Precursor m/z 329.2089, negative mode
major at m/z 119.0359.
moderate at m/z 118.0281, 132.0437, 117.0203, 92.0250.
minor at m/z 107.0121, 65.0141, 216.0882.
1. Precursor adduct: [M-H]-
2. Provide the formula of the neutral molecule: C17H26N6O
3. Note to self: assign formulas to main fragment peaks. 119.0359 C5H3N4-; 118.0281 C5H2N4-; 117.0203 C5HN4-
4. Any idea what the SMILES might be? CC1CC(C)CN(C(C)(C)CNC(=O)c2ncnc3nc[nH]c23)C1
5. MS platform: Orbitrap ID-X
6. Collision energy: 60% (normalized)
